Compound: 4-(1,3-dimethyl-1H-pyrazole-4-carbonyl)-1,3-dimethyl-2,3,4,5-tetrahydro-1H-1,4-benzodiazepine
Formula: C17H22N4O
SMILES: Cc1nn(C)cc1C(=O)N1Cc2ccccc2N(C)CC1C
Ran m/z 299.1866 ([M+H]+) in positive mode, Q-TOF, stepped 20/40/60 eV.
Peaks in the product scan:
123.056 100
160.113 8
180.114 13
299.188 8
Ion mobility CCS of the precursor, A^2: 168.1
